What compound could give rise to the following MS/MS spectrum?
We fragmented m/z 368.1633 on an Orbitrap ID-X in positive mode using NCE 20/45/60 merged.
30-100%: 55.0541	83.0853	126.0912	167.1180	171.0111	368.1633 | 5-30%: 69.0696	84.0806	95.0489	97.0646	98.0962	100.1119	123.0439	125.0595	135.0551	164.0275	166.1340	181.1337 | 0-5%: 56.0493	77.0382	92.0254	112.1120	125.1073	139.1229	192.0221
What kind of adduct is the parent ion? [M+H]+. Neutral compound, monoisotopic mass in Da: 367.1566. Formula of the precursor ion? C17H26N3O4S+. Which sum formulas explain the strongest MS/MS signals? 171.0111 C7H7O3S+; 167.1180 C9H15N2O+; 126.0912 C7H12NO+; 83.0853 C6H11+; 55.0541 C4H7+. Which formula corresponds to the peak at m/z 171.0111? C7H7O3S+. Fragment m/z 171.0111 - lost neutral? C10H19N3O. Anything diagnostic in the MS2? 84.0806 = tetrahydropyridinium (piperidine type). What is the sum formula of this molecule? C17H25N3O4S. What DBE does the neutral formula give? 7. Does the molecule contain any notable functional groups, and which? methoxy, sulfonamide, urea, benzene ring, piperidine. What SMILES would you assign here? C1C(NC(=O)N2CCC(C)CC2)CN1S(=O)(=O)c1ccc(OC)cc1.
